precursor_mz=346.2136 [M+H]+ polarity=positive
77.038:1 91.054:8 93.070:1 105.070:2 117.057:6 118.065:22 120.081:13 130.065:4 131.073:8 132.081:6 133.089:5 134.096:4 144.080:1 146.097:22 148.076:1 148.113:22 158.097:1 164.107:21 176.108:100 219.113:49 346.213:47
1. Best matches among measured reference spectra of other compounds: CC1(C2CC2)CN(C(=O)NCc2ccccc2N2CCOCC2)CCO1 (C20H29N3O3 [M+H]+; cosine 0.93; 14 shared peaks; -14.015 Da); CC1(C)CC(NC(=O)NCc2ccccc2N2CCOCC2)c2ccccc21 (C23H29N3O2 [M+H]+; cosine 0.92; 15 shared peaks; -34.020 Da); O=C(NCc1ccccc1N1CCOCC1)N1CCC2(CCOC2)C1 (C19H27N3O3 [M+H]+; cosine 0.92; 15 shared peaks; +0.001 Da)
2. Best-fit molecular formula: C19H27N3O3
3. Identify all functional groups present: aniline nitrogen, urea, benzene ring, morpholine
4. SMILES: O1CCN(c2ccccc2CNC(=O)NC2CCOC2C2CC2)CC1
5. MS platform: Bruker timsTOF Pro 2
6. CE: stepped 20/40/60 eV
7. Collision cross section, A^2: 183.6
